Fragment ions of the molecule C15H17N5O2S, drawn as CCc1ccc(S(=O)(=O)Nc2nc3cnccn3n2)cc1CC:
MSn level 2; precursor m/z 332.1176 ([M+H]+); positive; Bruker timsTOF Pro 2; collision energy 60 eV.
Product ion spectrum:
+++ above 30% of base peak | 77.039, 79.055, 91.055, 103.055, 105.070, 135.054
++ 5-30% | 79.030, 106.040, 115.055, 117.070, 222.078, 236.094
CCS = 181.7
